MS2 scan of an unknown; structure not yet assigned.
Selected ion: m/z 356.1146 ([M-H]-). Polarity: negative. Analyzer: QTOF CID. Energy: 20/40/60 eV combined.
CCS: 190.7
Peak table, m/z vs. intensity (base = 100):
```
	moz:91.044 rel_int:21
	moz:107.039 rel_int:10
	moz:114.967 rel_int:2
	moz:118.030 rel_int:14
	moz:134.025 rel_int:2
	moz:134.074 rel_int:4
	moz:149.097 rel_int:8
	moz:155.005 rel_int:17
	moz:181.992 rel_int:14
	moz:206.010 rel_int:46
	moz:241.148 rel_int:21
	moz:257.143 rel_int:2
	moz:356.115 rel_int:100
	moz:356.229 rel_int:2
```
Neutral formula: C17H21F2NO3S. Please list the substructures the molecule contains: amide, benzene ring. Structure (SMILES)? CC(C)=CC1C(C(=O)Nc2ccc(S(=O)(=O)C(F)F)cc2)C1(C)C.
